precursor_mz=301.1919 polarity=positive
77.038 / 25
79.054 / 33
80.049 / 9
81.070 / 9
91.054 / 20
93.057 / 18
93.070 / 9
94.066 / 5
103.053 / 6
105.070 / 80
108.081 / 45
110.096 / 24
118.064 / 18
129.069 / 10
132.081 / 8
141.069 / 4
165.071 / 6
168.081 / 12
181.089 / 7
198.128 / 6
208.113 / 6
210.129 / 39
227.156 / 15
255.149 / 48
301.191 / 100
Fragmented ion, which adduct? [M+H-H2O]+
Formulas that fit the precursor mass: C16H31O4P (-2.5 ppm), C18H26N2O3 (+2.7 ppm), C16H28F2N2S (+3.3 ppm), C16H23FN6 (-5.1 ppm), C18H29ClF2 (+8.2 ppm); 18 CHNOPSFCl formulas within 10 ppm
Which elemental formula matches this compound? C18H26N2O3
What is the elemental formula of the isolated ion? C18H25N2O2+
Peak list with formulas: 255.149 C16H19N2O+; 118.064 C8H8N+; 110.096 C7H12N+; 108.081 C7H10N+; 105.070 C8H9+; 91.054 C7H7+; 79.054 C6H7+; 77.038 C6H5+
SMILES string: CCOCc1ccccc1CNC(=O)CN1CC(O)C2(CC2)C1
So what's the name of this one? N-{[2-(ethoxymethyl)phenyl]methyl}-2-{7-hydroxy-5-azaspiro[2.4]heptan-5-yl}acetamide
Instrument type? Bruker timsTOF Pro 2
CE: stepped 20/40/60 eV
CCS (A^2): 175.1
